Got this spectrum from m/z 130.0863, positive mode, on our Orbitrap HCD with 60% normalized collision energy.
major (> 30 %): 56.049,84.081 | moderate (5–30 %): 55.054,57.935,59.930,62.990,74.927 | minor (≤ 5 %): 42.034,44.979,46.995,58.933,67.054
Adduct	[M+H]+
Formula	C6H11NO2
